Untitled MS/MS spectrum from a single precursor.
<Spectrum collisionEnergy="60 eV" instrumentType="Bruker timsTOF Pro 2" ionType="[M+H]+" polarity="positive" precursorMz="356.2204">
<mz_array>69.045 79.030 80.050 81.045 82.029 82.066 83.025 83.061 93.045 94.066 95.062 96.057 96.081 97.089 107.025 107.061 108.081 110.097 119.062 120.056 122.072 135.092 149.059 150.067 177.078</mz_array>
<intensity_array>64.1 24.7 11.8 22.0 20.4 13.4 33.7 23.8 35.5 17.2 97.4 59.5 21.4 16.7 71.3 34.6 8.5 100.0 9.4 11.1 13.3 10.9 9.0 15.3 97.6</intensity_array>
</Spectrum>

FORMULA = C18H25N7O
SMILES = Cc1noc2ncnc(N(C)CC3CCCN(C)C3c3ccnn3C)c12
